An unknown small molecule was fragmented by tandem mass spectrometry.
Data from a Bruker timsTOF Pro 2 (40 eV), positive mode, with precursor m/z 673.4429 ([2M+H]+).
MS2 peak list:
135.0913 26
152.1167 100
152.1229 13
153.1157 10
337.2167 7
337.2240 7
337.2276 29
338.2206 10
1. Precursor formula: C34H57N8O6+
2. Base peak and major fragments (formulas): 337.2240 C17H29N4O3+; 152.1167 C8H14N3+; 135.0913 C8H11N2+
3. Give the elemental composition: C17H28N4O3
4. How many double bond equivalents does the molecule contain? 6
5. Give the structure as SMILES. COCC1(CNC(=O)N2CCCCC2c2cc[nH]n2)CCOCC1
6. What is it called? N-{[4-(methoxymethyl)oxan-4-yl]methyl}-2-(1H-pyrazol-3-yl)piperidine-1-carboxamide
